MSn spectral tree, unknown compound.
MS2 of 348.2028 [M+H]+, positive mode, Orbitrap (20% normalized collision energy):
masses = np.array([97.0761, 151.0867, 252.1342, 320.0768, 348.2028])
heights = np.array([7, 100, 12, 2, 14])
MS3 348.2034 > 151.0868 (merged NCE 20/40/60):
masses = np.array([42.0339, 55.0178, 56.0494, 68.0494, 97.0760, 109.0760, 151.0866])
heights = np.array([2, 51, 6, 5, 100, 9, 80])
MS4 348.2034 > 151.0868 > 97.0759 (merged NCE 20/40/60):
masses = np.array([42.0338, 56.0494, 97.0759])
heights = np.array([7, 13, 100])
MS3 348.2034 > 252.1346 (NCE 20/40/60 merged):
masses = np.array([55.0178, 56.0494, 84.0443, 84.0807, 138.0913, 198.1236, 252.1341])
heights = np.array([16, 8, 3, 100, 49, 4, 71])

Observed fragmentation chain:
C17H26N5O3+ -(C9H15N3O2)-> C8H11N2O+ -(C3H2O)-> C5H9N2+
C17H26N5O3+ -(C5H8N2)-> C12H18N3O3+
{"formula": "C17H25N5O3", "smiles": "Cc1cc(C)n(CCC(=O)N2CCCC(OCc3nc(C)no3)C2)n1", "name": "3-(3,5-DIMETHYL-1H-PYRAZOL-1-YL)-1-{3-[(3-METHYL-1,2,4-OXADIAZOL-5-YL)METHOXY]PIPERIDIN-1-YL}PROPAN-1-ONE"}
